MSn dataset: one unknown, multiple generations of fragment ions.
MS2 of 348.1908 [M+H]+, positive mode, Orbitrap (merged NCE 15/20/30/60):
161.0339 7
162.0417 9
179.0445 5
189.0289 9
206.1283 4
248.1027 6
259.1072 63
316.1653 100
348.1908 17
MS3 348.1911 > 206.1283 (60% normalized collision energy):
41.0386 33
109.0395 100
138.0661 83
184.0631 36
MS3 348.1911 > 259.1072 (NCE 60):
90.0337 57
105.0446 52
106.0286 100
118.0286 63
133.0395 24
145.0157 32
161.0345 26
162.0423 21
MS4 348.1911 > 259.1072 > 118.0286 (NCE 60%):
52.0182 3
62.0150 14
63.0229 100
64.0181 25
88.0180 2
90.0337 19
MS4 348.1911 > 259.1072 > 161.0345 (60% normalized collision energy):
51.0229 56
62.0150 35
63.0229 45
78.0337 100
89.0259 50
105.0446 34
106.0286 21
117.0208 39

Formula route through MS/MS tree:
C18H26N3O4+ -(C4H11NO)-> C14H15N2O3+ -(C6H10O)-> C8H5N2O2+
- Best-fit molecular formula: C18H25N3O4
- Any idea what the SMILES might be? CCCCCn1c(=O)[nH]c2cc(C(=O)NCCCOC)ccc2c1=O
